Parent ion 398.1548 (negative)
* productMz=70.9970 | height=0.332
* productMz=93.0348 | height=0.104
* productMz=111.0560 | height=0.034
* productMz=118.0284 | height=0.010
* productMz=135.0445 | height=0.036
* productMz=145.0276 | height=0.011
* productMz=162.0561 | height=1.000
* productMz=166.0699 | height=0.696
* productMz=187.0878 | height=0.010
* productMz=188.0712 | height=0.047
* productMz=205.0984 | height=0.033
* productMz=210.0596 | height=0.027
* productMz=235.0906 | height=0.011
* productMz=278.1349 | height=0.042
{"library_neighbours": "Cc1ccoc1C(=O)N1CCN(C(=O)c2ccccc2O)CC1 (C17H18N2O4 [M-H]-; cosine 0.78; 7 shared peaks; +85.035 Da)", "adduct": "[M-H]-", "formula": "C21H25N3O3S", "fragments": "166.0699 C9H12NS-; 162.0561 C9H8NO2-; 93.0348 C6H5O-", "smiles": "Cc1nc(C2CCCC2)sc1C(=O)N1CCN(C(=O)c2ccccc2O)CC1", "instrument": "Bruker timsTOF Pro 2", "collision_energy": "40 eV", "ccs": "208.2"}
